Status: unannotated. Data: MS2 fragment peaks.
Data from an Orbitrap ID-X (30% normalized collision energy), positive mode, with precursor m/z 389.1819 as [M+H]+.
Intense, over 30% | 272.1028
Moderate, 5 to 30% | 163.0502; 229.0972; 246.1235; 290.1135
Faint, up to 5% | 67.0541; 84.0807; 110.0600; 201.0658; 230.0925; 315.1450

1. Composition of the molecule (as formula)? C19H24N4O5
2. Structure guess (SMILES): CCOC(=O)C(C)NC(=O)N1CCC(n2c(=O)[nH]c3ccccc3c2=O)CC1
3. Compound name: ethyl 2-(4-(2,4-dioxo-1,2-dihydroquinazolin-3(4H)-yl)piperidine-1-carboxamido)propanoate
